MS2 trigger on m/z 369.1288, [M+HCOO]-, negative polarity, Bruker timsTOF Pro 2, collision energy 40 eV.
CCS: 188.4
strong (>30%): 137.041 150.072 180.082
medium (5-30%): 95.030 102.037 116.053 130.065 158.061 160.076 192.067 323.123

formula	C16H21FN2O2S
smiles	C1C(c2cccc(F)c2)OCCN1C(=O)NC1CCSCC1
